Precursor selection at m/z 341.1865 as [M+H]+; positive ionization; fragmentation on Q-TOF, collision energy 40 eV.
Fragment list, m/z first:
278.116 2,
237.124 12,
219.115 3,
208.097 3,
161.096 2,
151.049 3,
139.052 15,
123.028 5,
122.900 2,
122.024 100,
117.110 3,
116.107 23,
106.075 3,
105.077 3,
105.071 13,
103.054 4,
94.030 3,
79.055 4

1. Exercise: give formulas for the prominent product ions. 122.024 C6H4NO2+, 116.107 C6H14NO+, 105.071 C8H9+
2. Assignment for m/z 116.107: C6H14NO+
3. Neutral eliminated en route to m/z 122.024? C14H21NO
4. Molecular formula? C20H24N2O3
5. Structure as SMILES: c1(C(=O)NCCC2CCCO2)ccc(OC(C)c2ccccc2)nc1
6. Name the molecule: N-[2-(oxolan-2-yl)ethyl]-6-(1-phenylethoxy)pyridine-3-carboxamide
